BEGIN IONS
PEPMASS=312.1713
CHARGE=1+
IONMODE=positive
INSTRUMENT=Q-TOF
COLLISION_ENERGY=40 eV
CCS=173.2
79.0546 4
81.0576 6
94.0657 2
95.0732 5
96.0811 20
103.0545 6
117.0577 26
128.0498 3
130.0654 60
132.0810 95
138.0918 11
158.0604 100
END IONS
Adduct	[M+H]+
Formula	C18H21N3O2
Smiles	Cc1noc(C)c1C(C)CNC(=O)c1cc2c(C)cccn2c1
